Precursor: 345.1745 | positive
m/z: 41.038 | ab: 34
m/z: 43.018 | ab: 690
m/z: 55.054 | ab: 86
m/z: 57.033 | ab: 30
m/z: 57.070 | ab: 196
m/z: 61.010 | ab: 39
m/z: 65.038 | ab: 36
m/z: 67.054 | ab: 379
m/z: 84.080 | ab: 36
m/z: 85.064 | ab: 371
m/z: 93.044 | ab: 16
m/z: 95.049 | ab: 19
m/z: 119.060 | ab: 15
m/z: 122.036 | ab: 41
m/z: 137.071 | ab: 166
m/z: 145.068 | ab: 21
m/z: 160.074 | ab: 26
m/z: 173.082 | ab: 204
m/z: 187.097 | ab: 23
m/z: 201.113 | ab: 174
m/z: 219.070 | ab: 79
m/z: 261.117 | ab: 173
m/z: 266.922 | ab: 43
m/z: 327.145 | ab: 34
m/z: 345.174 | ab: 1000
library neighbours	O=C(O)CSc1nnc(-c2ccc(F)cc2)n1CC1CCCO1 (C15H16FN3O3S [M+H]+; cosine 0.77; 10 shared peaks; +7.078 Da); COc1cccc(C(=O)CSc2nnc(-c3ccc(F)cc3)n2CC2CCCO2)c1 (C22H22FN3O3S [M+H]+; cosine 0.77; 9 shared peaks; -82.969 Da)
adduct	[M+H]+
candidate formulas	C18H30ClO2P (+0.1 ppm), C18H24N4OS (+0.4 ppm), C17H28O5S (+4.3 ppm), C9H25ClN8O4 (-4.4 ppm), C20H25ClN2O (+4.9 ppm); 29 CHNOPSFCl formulas within 5 ppm
formula	C18H24N4OS
name	2-methyl-4-{4-[(oxolan-2-yl)methyl]-5-phenyl-4H-1,2,4-triazol-3-yl}thiomorpholine
smiles	CC1CN(c2nnc(-c3ccccc3)n2CC2CCCO2)CCS1
instrument	Orbitrap ID-X
collision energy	merged NCE 20/45/60
